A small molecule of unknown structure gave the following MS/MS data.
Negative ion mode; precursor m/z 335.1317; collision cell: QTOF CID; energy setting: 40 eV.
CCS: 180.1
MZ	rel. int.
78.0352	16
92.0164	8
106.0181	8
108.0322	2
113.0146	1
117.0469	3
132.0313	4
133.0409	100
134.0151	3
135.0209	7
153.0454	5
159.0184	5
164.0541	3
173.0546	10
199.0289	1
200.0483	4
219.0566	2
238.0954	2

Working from [M-H]-: M = 335.1317 + 1.0073 = 336.1390 Da.
58 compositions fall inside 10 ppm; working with C16H18F2N4O2 (-2.4 ppm; RDBE 9).
Fragment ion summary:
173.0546 C7H7F2N2O-, loss of C9H10N2O
159.0184 C8H3N2O2-, loss of C8H14F2N2
135.0209 C6H3N2O2-, loss of C10H14F2N2
133.0409 C7H5N2O-, loss of C9H12F2N2O
78.0352 C5H4N-, loss of C11H13F2N3O2
Possible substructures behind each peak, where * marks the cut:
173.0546 *Nc1cccc(OCC(F)F)n1
135.0209 *Oc1cccc(NC(*)=O)n1
78.0352 *c1cccnc1
Hence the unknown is CC(c1cccnc1)N(C)C(=O)Nc1cccc(OCC(F)F)n1, corresponding to C16H18F2N4O2.
Stereochemistry: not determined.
